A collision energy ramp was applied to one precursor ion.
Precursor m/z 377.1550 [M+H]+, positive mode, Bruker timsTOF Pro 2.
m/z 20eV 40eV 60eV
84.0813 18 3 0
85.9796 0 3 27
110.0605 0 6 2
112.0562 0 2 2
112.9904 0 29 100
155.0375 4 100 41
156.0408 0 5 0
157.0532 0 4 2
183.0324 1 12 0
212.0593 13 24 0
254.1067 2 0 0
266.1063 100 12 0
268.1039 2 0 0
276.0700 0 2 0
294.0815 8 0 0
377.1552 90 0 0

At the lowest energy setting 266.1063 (C13H17ClN3O+) is the base peak; at the highest, 112.9904 (C4H2ClN2+) is.
formula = C19H22ClFN4O
smiles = CC(C)c1ncc(Cl)c(C(=O)N2CCC(Nc3ccc(F)cc3)CC2)n1
